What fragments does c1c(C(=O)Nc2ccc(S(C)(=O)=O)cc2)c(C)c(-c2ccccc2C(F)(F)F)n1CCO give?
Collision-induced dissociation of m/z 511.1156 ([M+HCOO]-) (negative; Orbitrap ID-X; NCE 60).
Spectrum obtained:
Abundant [> 30 %]: 68.9954 170.0277 286.1107 365.0960
Less abundant [5–30 %]: 122.0245 155.0043 168.0814 184.0562 224.0689
Low abundance [≤ 5 %]: 41.9982 302.1055 322.0906
